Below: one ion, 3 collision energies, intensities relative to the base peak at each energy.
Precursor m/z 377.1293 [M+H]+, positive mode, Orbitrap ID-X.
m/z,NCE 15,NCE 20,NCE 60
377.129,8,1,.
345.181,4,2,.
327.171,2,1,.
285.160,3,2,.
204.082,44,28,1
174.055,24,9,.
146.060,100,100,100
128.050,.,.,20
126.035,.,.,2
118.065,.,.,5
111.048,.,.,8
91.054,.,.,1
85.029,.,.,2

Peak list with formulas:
204.082 C12H11FNO+; 174.055 C10H8NO2+; 146.060 C9H8NO+; 128.050 C9H6N+
Formula:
C22H17FN2O3
Canonical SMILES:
O=C1CC(C(=O)Nc2c(F)cccc2Oc2ccccc2)c2ccccc2N1
